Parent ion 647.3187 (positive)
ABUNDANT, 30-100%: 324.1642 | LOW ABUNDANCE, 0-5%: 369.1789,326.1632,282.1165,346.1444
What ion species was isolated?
[2M+H]+
Assigned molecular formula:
C17H25NO3S
Elucidated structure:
CC(C)S(=O)(=O)c1ccc(CC(=O)N2CCC(C)(C)C2)cc1
Instrument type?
Bruker timsTOF Pro 2
Collision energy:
40 eV
Collision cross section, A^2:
248.6
